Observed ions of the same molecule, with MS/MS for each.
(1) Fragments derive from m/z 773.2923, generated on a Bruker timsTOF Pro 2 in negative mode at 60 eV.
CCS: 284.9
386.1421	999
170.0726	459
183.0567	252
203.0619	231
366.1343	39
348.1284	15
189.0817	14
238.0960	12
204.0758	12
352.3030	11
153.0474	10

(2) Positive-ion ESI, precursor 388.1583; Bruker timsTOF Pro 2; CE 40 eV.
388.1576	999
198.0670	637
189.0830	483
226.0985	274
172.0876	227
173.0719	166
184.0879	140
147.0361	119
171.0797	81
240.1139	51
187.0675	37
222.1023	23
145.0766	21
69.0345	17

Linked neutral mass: 387.1498 from 773.2923 as [2M-H]-; 387.1510 from 388.1583 as [M+H]+
FORMULA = C22H18FN5O
FRAGMENTS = from the [M+H]+ precursor, 240.1139 C14H14N3O+; 226.0985 C13H12N3O+; 198.0670 C11H8N3O+; 189.0830 C11H10FN2+; 147.0361 C8H4FN2+
SMILES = N#Cc1ccc(N2CCC(C(=O)Nc3ccc(-c4cncnc4)cc3)C2)c(F)c1
